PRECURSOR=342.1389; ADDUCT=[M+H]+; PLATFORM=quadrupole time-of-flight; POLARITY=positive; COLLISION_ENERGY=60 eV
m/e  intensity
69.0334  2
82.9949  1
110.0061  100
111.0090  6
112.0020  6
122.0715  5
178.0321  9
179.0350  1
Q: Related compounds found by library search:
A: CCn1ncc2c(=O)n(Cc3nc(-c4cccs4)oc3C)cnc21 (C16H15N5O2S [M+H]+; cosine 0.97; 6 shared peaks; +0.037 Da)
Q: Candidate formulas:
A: C17H19N5OS (+1.7 ppm), C15H24N3O2PS (-3.1 ppm), C9H15F4N9O (-5.7 ppm), C18H20N3O2P (+6.8 ppm); 53 CHNOPSFCl formulas within 10 ppm
Q: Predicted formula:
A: C17H19N5OS
Q: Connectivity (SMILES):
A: Cc1oc(-c2cccs2)nc1CN1CCN(c2ncccn2)CC1
